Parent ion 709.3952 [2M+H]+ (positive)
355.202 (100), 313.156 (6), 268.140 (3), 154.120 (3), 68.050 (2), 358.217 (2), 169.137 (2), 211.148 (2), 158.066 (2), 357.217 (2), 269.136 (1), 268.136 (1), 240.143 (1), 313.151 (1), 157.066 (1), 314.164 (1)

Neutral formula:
C21H26N2O3
Product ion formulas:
355.202 C21H27N2O3+; 313.156 C18H21N2O3+
Candidate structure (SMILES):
CC1CN(C(=O)COc2ccc3ccccc3c2)CC1N1CCOCC1
State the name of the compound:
1-[3-methyl-4-(morpholin-4-yl)pyrrolidin-1-yl]-2-(naphthalen-2-yloxy)ethan-1-one
Instrument:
Bruker timsTOF Pro 2
Collision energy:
20/40/60 eV combined
Collision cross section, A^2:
258.9
